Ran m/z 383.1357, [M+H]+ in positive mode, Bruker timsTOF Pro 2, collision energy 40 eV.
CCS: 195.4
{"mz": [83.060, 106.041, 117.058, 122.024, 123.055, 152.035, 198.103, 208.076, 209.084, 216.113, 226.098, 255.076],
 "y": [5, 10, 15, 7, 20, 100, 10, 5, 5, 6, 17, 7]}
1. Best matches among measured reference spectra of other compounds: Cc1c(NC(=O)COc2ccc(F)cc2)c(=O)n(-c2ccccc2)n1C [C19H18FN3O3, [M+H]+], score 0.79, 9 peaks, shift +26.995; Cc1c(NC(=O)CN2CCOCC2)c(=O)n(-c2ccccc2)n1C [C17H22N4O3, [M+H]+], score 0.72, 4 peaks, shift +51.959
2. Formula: C19H18N4O5
3. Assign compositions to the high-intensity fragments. 226.098 C13H12N3O+, 216.113 C12H14N3O+, 198.103 C12H12N3+, 152.035 C7H6NO3+, 122.024 C6H4NO2+, 106.041 C5H4N3+, 83.060 C4H7N2+
4. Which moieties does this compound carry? amide, nitro, benzene ring, pyrazole
5. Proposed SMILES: Cc1c(NC(=O)COc2ccc([N+](=O)[O-])cc2)c(=O)n(-c2ccccc2)n1C
